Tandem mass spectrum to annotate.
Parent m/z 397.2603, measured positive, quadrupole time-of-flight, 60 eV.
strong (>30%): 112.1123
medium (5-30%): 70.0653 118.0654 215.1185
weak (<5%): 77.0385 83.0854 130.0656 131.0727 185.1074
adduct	[M+H]+
neutral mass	396.2525
precursor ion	C23H33N4O2+
fragments	215.1185 C13H15N2O+; 112.1123 C7H14N+; 83.0854 C6H11+; 70.0653 C4H8N+
diagnostic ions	77.0385 = phenyl; 70.0653 = pyrrolinium (proline/pyrrolidine immonium)
formula	C23H32N4O2
rdbe	10
groups	amide; tertiary amine; benzene ring; morpholine; pyrrolidine; pyrazole
smiles	n1c(C)c(C2COCCN2C(=O)CN2CCC(C)(C)C2)c(C)n1-c1ccccc1
